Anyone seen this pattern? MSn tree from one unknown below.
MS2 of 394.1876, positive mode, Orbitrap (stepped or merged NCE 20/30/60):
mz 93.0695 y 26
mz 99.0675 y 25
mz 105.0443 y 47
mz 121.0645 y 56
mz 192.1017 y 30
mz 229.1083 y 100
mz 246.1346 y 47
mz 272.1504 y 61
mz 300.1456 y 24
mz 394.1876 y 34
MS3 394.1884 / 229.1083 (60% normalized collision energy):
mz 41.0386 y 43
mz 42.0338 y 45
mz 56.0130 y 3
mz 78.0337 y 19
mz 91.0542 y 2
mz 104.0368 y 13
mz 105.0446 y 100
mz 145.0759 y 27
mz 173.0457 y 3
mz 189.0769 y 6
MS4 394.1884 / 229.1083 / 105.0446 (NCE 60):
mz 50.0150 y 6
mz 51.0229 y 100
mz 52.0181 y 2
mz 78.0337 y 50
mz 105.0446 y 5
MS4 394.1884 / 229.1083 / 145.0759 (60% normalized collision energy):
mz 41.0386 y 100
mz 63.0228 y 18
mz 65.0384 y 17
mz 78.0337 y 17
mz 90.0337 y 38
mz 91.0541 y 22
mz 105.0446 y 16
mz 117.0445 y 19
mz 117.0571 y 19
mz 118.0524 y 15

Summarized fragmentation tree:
C21H24N5O3+, minus C9H11NO2 gives C12H13N4O+
adduct	[M+H]+
formula	C21H23N5O3
smiles	CC(Oc1ccccc1)C(=O)NCCn1nc(-c2cccnc2)n(C2CC2)c1=O
